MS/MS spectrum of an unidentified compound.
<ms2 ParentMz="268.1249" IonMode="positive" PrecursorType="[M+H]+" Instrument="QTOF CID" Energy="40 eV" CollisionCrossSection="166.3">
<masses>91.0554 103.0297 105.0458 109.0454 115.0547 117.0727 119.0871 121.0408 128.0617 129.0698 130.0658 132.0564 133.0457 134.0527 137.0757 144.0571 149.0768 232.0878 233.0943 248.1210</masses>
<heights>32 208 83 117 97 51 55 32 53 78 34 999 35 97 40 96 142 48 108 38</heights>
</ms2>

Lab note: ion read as [M+H]+, so M = 268.1249 - 1.0073 = 267.1176 Da.
Even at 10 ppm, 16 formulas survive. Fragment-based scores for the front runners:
C16H14FN3 +1.7 ppm, 95%
C13H15F2N3O -2.6 ppm, 94%
C6H12F3N9 +3.2 ppm, 83%
C11H17N5OS +8.4 ppm, 86%
The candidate C16H14FN3 wins on explained fragment intensity; error +1.7 ppm, RDBE 11.
Key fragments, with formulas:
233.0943 C15H11N3+, loss of CH4F
149.0768 C10H10F+, loss of C6H5N3
144.0571 C8H6N3+, loss of C8H9F
134.0527 C9H7F+, loss of C7H8N3
132.0564 C7H6N3+, loss of C9H9F
115.0547 C9H7+, loss of C7H8FN3
109.0454 C7H6F+, loss of C9H9N3; fluorobenzyl
105.0458 C6H5N2+, loss of C10H10FN
103.0297 C6H3N2+, loss of C10H12FN
It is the C16H14FN3 compound drawn as Cc1cc(F)cc2c1CN(c1ccc(C#N)cn1)CC2.
